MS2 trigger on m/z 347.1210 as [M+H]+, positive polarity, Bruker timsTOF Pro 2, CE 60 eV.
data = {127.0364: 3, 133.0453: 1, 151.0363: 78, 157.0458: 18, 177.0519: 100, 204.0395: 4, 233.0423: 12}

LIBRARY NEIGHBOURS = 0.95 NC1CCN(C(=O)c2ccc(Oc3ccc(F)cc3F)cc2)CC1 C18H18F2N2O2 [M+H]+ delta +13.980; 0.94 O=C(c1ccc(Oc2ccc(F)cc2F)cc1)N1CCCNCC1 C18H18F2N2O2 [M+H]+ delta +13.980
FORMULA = C18H16F2N2O3
FRAGMENTS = 233.0423 C13H7F2O2+, 204.0395 C12H6F2O+, 177.0519 C11H7F2+
SMILES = O=C1CCN(C(=O)c2ccc(Oc3ccc(F)cc3F)cc2)CCN1
